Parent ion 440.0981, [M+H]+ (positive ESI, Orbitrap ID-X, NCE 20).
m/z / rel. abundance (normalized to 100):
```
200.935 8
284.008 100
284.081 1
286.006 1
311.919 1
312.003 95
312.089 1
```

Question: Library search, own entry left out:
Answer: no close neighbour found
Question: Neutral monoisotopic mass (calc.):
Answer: 439.0907
Question: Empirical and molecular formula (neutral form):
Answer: C19H23BrFN3O3
Question: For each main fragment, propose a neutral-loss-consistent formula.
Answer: 312.003 C13H12BrFNO2+, 284.008 C12H12BrFNO+, 200.935 C7H3BrFO+
Question: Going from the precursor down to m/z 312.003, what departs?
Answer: C6H12N2O
Question: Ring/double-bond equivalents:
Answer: 9
Question: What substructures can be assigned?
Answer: amide; lactam; benzene ring; piperidine; aryl fluoride; aryl bromide
Question: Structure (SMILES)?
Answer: CC1CCNC(=O)C1NC(=O)C1CCCCN1C(=O)c1ccc(Br)c(F)c1
